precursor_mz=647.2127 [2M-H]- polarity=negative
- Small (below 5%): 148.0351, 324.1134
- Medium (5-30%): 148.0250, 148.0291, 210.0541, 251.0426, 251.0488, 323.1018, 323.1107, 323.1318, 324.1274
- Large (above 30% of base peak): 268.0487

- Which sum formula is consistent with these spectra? C18H16N2O4
- Formula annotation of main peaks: 323.1018 C18H15N2O4-, 148.0291 C7H4N2O2-
- Tentative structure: O=C(Nc1ccc2oc(=O)[nH]c2c1)c1ccccc1OCC1CC1
- MS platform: Bruker timsTOF Pro 2
- CE: 60 eV
- Collision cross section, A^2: 255.6
